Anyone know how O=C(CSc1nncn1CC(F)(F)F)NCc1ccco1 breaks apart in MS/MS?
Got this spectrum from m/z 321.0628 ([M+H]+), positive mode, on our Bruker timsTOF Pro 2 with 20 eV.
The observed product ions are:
peak_mz,Height,assignment
81.0344,100.0,
196.0157,2.2,C5H5F3N3S+
224.0108,83.1,C6H5F3N3OS+
253.0377,2.7,C7H8F3N4OS+
321.0630,22.6,C11H12F3N4O2S+
